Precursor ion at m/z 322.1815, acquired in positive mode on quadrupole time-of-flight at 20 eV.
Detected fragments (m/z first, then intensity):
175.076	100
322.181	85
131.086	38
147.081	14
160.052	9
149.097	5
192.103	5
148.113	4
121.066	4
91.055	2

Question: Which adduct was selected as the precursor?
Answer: [M+H]+
Question: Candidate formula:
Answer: C21H23NO2
Question: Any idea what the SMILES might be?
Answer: c1cccc2c1C(CNC(=O)C1CC1c1ccccc1OC)CC2
